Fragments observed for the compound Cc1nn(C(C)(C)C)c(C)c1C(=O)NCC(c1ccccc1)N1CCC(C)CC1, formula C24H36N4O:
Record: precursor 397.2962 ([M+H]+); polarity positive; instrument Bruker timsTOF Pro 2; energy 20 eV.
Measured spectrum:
397.2967	68	C24H37N4O+
298.1918	100	C18H24N3O+
242.1290	6	C14H16N3O+
179.1181	11	C10H15N2O+
123.0557	6	C6H7N2O+
CCS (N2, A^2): 208.7
